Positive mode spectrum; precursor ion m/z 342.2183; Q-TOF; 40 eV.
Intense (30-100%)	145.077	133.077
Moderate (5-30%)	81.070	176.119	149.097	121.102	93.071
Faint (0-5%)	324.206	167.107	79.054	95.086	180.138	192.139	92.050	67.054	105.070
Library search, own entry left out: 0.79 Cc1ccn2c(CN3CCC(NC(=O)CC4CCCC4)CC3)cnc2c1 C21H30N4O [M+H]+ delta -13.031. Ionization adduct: [M+H]+. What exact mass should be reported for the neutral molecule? 341.2103. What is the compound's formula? C20H27N3O2. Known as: N-[2-(1H-1,3-benzodiazol-2-yl)ethyl]-N-methyl-6-oxaspiro[4.5]decane-9-carboxamide. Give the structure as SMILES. CN(CCc1nc2ccccc2[nH]1)C(=O)C1CCOC2(CCCC2)C1.
